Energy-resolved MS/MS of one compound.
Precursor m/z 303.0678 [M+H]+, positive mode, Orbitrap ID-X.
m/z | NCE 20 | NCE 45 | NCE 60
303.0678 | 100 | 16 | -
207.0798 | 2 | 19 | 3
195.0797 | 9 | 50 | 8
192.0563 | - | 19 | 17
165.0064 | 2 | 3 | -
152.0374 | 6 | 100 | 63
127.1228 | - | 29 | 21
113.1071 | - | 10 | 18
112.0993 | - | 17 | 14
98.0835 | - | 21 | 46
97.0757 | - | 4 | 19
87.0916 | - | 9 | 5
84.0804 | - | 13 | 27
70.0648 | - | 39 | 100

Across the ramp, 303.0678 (C8H19N2O6S2+) is the base peak at the low end and 70.0648 (C4H8N+) at the high end.
1. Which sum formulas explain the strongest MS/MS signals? 207.0798 C7H15N2O3S+; 195.0797 C6H15N2O3S+; 192.0563 C6H12N2O3S+; 152.0374 C4H10NO3S+; 127.1228 C7H15N2+; 113.1071 C6H13N2+; 112.0993 C6H12N2+; 98.0835 C5H10N2+
2. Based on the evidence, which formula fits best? C8H18N2O6S2
3. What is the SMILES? O=S(=O)(O)CCN1CCN(CCS(=O)(=O)O)CC1
4. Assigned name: PIPES
